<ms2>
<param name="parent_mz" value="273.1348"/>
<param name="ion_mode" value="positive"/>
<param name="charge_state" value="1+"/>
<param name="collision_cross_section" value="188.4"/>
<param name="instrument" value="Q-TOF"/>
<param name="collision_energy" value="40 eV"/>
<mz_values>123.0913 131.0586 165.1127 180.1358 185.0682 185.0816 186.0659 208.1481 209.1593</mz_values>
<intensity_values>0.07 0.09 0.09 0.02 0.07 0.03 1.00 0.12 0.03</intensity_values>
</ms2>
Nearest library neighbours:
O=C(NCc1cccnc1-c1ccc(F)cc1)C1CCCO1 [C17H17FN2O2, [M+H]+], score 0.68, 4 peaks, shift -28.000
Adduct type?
[M+H]+
Provide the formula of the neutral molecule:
C14H16N4O2
Which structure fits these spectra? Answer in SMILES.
Cn1cc(C(=O)NC2CCC2O)c(-c2cccnc2)n1
